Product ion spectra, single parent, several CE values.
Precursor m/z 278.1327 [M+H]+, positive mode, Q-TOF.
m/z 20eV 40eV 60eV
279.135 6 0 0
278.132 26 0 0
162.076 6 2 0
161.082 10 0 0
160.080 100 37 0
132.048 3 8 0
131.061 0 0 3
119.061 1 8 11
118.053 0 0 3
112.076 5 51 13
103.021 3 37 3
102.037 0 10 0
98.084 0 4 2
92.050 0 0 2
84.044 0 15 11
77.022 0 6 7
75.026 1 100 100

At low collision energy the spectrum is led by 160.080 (C7H14NOS+); at high energy, 75.026 (C3H7S+) takes over.
{"fragments": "160.080 C7H14NOS+; 119.061 C7H7N2+; 112.076 C6H10NO+; 103.021 C4H7OS+; 102.037 C4H8NS+; 84.044 C4H6NO+; 75.026 C3H7S+", "formula": "C14H19N3OS", "smiles": "CSCCC(=O)NCCCn1cnc2ccccc21", "name": "N-[3-(1H-1,3-benzodiazol-1-yl)propyl]-3-(methylsulfanyl)propanamide"}
